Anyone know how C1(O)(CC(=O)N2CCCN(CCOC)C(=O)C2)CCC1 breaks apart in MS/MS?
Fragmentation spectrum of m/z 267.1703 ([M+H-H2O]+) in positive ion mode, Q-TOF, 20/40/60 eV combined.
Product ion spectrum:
                mz relative abundance         Annotation
           95.0499                100             C6H7O+
          173.1292                 63         C8H17N2O2+
          267.1704                 28        C14H23N2O3+
          102.0921                 18           C5H12NO+
          145.1342                 15          C7H17N2O+
           67.0182                 15             C4H3O+
          141.1034                 14          C7H13N2O+
           88.0762                 13           C4H10NO+
